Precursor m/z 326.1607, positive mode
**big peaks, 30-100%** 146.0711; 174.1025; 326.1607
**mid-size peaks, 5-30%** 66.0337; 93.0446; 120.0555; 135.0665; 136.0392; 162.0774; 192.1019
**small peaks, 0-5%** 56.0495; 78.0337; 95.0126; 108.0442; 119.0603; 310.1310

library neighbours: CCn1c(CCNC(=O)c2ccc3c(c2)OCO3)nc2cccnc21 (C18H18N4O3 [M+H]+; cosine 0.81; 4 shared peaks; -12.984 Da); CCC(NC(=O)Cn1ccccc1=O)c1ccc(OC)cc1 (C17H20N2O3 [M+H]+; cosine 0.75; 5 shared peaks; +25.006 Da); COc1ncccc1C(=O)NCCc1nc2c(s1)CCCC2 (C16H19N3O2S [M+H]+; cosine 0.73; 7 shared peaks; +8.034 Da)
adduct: [M+H]+
neutral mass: 325.1539
candidate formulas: C17H27NOS2 (+0.1 ppm), C14H23ClF3N3 (+0.5 ppm), C9H23N7O4S (+0.6 ppm), C13H24FNO7 (-0.8 ppm), C17H19N5O2 (-1.4 ppm); 16 CHNOPSFCl formulas within 5 ppm
formula: C17H19N5O2
smiles: CCn1c(CCNC(=O)c2ccc(OC)nc2)nc2cccnc21
instrument: Orbitrap ID-X, MSn scans merged into one pseudo-MS2
collision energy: stepped or merged NCE 15/20/40/45/60
